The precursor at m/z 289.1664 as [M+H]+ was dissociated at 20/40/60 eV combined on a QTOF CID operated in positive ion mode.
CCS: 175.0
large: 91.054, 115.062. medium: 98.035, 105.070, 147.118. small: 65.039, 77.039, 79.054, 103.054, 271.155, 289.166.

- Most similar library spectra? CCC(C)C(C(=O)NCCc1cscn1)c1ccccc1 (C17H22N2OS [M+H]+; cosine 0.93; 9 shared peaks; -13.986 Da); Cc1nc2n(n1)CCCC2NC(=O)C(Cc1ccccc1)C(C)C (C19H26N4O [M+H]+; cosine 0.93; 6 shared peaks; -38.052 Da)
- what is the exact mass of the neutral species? 288.1586
- Best-fit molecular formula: C15H20N4O2
- Top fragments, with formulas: 115.062 C3H7N4O+, 105.070 C8H9+, 91.054 C7H7+
- Which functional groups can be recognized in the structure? amide, benzene ring
- Structure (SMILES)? CC(C)CC(C(=O)NCc1n[nH]c(=O)[nH]1)c1ccccc1
